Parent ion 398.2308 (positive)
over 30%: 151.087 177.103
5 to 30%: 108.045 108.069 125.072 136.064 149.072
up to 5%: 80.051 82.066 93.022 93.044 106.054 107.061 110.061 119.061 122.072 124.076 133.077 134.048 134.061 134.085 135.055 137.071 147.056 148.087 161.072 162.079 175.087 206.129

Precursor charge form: [M+H]+. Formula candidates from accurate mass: C25H32FNS (-1.1 ppm), C17H36NO7P (+1.5 ppm), C20H27N7O2 (+2.3 ppm), C20H29F6N (+7.8 ppm); 50 CHNOPSFCl formulas within 10 ppm. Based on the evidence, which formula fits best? C20H27N7O2. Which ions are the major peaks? 177.103 C10H13N2O+; 151.087 C8H11N2O+; 108.045 C6H6NO+. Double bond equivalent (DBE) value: 11. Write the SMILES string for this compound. COc1ccnc(N2CCN(CC(=O)N3CCN(c4cnccn4)CC3)CC2)c1. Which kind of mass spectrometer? Bruker timsTOF Pro 2. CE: 60 eV. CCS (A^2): 195.9.
